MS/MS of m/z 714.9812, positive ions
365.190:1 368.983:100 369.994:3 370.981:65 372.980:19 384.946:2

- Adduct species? [2M+Na]+
- Formula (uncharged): C13H12Cl2N2O3S
- Which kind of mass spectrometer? Bruker timsTOF Pro 2
- Which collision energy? 20/40/60 eV combined
- CCS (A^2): 257.5
